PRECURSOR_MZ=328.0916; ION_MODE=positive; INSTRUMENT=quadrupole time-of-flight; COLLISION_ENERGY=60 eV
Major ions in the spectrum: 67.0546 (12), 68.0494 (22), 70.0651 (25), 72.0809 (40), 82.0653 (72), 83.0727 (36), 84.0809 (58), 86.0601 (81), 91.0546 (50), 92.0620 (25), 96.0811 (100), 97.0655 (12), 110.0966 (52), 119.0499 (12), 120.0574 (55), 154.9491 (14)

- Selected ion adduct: [M+H]+
- Determine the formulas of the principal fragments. 120.0574 C8H8O+; 96.0811 C6H10N+; 86.0601 C4H8NO+; 84.0809 C5H10N+; 82.0653 C5H8N+
- The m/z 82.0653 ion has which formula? C5H8N+
- Neutral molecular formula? C15H22BrNO2
- Which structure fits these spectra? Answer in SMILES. OC(C)C1CCCN(CCOc2ccccc2Br)C1
